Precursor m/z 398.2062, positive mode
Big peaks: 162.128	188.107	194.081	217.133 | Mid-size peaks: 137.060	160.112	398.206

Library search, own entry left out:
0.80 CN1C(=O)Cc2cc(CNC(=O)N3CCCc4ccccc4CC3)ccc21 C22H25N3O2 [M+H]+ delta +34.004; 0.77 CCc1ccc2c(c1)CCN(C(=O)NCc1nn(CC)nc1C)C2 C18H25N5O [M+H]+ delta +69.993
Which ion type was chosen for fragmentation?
[M+H]+
Top-ranked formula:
C22H27N3O4
Key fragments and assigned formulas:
217.133 C13H17N2O+; 194.081 C10H12NO3+; 188.107 C12H14NO+; 162.128 C11H16N+; 160.112 C11H14N+
Canonical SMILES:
COc1cc(CNC(=O)N2CCCC2Cc2ccccc2)ccc1OCC(N)=O
Instrument:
Orbitrap ID-X
CE:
NCE 20%
